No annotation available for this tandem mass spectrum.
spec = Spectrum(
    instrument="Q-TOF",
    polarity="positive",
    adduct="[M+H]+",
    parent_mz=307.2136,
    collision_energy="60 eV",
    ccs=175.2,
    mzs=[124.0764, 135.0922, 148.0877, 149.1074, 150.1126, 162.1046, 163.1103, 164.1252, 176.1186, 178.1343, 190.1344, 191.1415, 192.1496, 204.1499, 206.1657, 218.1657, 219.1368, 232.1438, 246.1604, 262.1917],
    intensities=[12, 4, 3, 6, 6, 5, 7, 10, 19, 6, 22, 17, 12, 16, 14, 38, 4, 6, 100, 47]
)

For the [M+H]+ case the neutral comes to 307.2136 - 1.0073 = 306.2063 Da.
11 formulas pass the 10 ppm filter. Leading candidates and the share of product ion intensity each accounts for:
C13H27FN4O3 -1.3 ppm, 45%
C16H26N4O2 +2.4 ppm, 96%
C11H27ClN8 +5.2 ppm, 30%
C9H23FN10O +7.5 ppm, 95%
C11H24F2N8 -9.4 ppm, 29%
Coverage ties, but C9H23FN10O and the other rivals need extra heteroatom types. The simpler C16H26N4O2 is right (+2.4 ppm; RDBE 6).
Peak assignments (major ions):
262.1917 C15H24N3O+, loss of formamide (or NH3 + CO) (CH3NO)
246.1604 C14H20N3O+, loss of C2H7NO
218.1657 C13H20N3+, loss of C3H7NO2
206.1657 C12H20N3+, loss of C4H7NO2
204.1499 C12H18N3+, loss of C4H9NO2
190.1344 C11H16N3+, loss of C5H11NO2
176.1186 C10H14N3+, loss of C6H13NO2
The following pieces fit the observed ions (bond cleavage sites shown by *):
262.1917 *C1(O)CCCN(c2cc(C(C)C)nc(C(C)C)n2)C1
176.1186 *N(*)c1cc(C(C)C)nc(C(C)C)n1
The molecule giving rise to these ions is CC(C)c1cc(N2CCCC(O)(C(N)=O)C2)nc(C(C)C)n1 (C16H26N4O2).
